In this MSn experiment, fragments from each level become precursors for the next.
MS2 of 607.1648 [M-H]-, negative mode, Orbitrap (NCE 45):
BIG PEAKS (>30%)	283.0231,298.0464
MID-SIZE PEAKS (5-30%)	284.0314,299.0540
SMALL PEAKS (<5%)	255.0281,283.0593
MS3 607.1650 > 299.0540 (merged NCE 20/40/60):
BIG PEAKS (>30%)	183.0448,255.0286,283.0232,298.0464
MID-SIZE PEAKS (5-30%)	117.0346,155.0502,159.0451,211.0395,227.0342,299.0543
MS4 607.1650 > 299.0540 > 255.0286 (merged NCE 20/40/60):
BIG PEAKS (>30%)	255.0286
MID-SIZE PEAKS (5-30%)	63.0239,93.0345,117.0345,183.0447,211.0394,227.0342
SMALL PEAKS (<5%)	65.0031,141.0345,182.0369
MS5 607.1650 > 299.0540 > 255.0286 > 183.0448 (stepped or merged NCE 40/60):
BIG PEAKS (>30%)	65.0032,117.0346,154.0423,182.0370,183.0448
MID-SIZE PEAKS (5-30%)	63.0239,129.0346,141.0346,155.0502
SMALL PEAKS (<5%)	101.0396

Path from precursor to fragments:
C28H31O15- -(C12H20O9)-> C16H11O6- -(C2H4O)-> C14H7O5-
Formula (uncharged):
C28H32O15
Natural-product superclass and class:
Shikimates and Phenylpropanoids; Flavonoids
Deduced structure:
COc1ccc(-c2oc3cc(OC4OC(C)C(O)C(O)C4O)cc(O)c3c(=O)c2OC2OC(CO)C(O)C(O)C2O)cc1
Reported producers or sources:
Asplenium bulbiferum
